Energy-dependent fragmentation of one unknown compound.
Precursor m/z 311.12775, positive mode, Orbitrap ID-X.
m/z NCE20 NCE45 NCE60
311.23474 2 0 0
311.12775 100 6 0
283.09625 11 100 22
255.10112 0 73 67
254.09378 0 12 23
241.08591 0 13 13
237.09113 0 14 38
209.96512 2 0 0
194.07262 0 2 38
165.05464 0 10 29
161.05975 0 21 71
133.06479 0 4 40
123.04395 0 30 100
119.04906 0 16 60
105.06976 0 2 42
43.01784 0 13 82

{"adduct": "[M+H]+", "formula": "C19H18O4", "smiles": "c1c(-c2ccc(O)cc2)cc(=O)c2c(C)oc(C)c2c1OCC", "name": "8-ethoxy-6-(4-hydroxyphenyl)-1,3-dimethyl-4H-cyclohepta[c]furan-4-one"}
